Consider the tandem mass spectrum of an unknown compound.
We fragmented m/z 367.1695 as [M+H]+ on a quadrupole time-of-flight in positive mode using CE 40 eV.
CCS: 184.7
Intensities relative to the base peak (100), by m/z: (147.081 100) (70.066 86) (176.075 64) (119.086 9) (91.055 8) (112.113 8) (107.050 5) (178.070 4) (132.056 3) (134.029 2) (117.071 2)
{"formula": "C18H26N2O4S", "smiles": "CCCS(=O)(=O)N1CCCC1C(=O)NCCc1ccc2c(c1)CCO2"}
